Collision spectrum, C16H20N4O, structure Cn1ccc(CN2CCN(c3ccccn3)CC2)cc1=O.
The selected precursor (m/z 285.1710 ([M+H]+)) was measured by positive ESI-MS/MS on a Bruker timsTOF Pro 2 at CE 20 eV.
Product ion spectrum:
121.076 [1.00] (C7H9N2+)
147.092 [0.06] (C9H11N2+)
165.102 [0.06] (C9H13N2O+)
191.119 [0.03] (C11H15N2O+)
285.172 [0.78] (C16H21N4O+)
